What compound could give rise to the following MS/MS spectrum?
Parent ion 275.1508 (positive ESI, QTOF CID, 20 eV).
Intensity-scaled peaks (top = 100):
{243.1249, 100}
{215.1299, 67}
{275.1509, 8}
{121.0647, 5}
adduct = [M+H]+
neutral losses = CH4O (methanol) to 243.1249
formula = C14H18N4O2
groups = amide; methoxy; benzene ring
smiles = COC(C(=O)Nc1nnc(C(C)C)[nH]1)c1ccccc1
